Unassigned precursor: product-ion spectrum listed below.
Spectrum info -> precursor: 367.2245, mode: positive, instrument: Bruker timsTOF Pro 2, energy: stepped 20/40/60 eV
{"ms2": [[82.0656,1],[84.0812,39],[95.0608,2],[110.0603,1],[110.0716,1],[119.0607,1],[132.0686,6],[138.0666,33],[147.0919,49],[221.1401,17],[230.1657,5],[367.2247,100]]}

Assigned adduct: [M+H]+. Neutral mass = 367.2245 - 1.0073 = 366.2172 Da.
10 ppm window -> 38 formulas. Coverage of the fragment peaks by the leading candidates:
C20H26N6O +1.1 ppm, 100%
C17H27FN6O2 -2.0 ppm, 100%
C18H31N4O2P -3.4 ppm, 100%
Fragment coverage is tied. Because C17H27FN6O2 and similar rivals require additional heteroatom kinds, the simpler C20H26N6O is chosen (+1.1 ppm; RDBE 11).
Here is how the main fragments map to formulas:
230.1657 C14H20N3+, loss of C6H7N3O
221.1401 C11H17N4O+, loss of C9H10N2
147.0919 C9H11N2+, loss of C11H16N4O
138.0666 C6H8N3O+, loss of C14H19N3
132.0686 C8H8N2+, loss of C12H19N4O
84.0812 C5H10N+, loss of C15H17N5O; tetrahydropyridinium (piperidine type)
Likely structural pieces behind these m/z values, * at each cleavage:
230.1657 *N1CCC(n2c(CC)nc3ccccc32)CC1
221.1401 *C1CCN(C(=O)Nc2cn(C)nc2C)CC1
147.0919 *n1c(CC)nc2ccccc21
138.0666 *C(=O)Nc1cn(C)nc1C
Conclusion: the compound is CCc1nc2ccccc2n1C1CCN(C(=O)Nc2cn(C)nc2C)CC1, formula C20H26N6O.
